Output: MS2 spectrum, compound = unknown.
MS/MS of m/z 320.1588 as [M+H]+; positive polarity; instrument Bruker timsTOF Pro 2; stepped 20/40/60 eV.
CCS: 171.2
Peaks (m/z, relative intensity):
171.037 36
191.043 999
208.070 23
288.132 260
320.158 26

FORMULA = C14H20F3N3O2
GROUPS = amide, methoxy, pyrazole, trifluoromethyl
SMILES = COC1(C(C)NC(=O)c2cn(CC(F)(F)F)nc2C)CCC1
NAME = N-[1-(1-methoxycyclobutyl)ethyl]-3-methyl-1-(2,2,2-trifluoroethyl)-1H-pyrazole-4-carboxamide
